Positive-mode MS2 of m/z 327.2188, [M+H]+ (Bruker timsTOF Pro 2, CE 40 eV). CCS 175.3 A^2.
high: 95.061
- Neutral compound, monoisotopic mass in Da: 326.2107
- Formula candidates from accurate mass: C16H27FN4O2 (-0.9 ppm), C19H26N4O (+2.6 ppm), C9H24F2N10O (+3.9 ppm); 20 CHNOPSFCl formulas within 10 ppm
- Molecular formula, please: C19H26N4O
- Give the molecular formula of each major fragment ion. 95.061 C5H7N2+
- Total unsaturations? 9
- Functional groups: amide; tertiary amine; benzene ring; pyrazole
- 2D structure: Cn1cc(CN2CCCN(C(=O)CCc3ccccc3)CC2)cn1
- What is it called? 1-{4-[(1-methyl-1H-pyrazol-4-yl)methyl]-1,4-diazepan-1-yl}-3-phenylpropan-1-one
